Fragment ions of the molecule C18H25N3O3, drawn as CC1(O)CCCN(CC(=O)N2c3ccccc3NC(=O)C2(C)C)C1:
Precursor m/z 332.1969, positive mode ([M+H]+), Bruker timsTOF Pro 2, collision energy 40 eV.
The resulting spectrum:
# s, >30%
128.108 [C7H14NO+], 110.097 [C7H12N+], 98.097 [C6H12N+]
Ion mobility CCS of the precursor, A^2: 182.9
